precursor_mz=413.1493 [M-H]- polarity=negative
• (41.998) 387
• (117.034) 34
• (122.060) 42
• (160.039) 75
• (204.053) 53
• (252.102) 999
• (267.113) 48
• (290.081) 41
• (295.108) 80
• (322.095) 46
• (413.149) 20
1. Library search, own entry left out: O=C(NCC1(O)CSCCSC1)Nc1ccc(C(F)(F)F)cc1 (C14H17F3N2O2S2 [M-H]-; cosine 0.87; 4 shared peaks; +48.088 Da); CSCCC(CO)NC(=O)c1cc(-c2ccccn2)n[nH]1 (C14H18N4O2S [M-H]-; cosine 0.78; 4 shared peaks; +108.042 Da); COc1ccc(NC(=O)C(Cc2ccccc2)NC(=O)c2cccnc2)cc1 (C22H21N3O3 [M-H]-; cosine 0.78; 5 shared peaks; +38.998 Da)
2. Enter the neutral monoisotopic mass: 414.1580
3. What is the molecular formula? C25H22N2O4
4. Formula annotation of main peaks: 322.095 C18H14N2O4-; 295.108 C17H15N2O3-; 267.113 C16H15N2O2-; 252.102 C16H14NO2-; 204.053 C10H8N2O3-; 160.039 C9H6NO2-; 122.060 C7H8NO-; 41.998 CNO-
5. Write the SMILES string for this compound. COc1cccc(NC(=O)C(Cc2ccccc2)NC(=O)c2cc3ccccc3o2)c1
6. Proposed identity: EiM08-08779
7. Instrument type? Orbitrap ID-X
8. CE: NCE 30%
